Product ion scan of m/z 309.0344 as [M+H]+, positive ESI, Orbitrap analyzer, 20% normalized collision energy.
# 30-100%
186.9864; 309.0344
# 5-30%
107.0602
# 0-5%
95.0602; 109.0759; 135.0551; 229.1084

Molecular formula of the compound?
C12H13BrN4O
Write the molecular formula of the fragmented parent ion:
C12H14BrN4O+
Enter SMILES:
n1(CC(=O)Nc2cccnc2)nc(C)c(Br)c1C
